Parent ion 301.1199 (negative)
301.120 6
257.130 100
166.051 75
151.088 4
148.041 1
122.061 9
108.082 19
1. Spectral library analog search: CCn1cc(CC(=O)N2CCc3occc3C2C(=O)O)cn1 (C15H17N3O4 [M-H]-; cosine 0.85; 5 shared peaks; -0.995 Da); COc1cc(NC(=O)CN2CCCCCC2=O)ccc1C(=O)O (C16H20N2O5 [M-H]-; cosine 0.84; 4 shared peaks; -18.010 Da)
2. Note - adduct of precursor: [M-H]-
3. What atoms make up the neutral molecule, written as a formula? C16H18N2O4
4. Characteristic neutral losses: CO2 (carbon dioxide) to 257.130
5. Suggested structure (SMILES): CC(C)c1[nH]ccc1C(=O)N1CCc2occc2C1C(=O)O
6. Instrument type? Bruker timsTOF Pro 2
7. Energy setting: 20 eV
8. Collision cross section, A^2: 181.2
